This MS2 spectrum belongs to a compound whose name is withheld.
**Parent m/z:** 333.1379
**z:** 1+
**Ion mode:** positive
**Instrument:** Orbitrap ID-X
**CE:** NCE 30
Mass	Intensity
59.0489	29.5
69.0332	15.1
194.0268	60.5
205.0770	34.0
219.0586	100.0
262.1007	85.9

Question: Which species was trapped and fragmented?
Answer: [M+H]+
Question: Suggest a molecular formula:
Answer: C16H20N4O2S
Question: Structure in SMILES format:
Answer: CCNC(=O)N1CCN(C(=O)c2nsc3ccc(C)cc23)CC1
